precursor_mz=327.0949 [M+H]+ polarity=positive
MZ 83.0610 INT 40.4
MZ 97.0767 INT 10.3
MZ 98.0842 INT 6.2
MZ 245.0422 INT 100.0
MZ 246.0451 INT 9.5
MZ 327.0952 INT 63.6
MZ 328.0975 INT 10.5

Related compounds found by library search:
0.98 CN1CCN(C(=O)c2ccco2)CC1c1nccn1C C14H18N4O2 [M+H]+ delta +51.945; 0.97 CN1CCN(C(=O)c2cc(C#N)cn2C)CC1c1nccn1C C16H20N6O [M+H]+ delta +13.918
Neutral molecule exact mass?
326.0871
Predicted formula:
C13H18N4O2S2
Peak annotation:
245.0422 C9H13N2O2S2+, 98.0842 C5H10N2+, 97.0767 C5H9N2+, 83.0610 C4H7N2+
Groups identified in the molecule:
tertiary amine, sulfonamide, piperazine, thiophene, imidazole
Inferred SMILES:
CN1CCN(S(=O)(=O)c2cccs2)CC1c1nccn1C
MS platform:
Bruker timsTOF Pro 2
CE:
20 eV
Collision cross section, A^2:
166.8
